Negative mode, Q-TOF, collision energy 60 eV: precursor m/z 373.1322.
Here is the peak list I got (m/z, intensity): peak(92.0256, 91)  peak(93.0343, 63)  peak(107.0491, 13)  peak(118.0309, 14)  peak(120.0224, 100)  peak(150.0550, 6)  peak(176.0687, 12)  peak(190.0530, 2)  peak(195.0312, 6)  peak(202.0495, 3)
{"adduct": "[M-H]-", "formula": "C20H23ClN2O3", "groups": "amide; methoxy; benzene ring; aryl chloride", "smiles": "COc1ccc(C(=O)NC(C(=O)NCc2ccccc2Cl)C(C)C)cc1"}
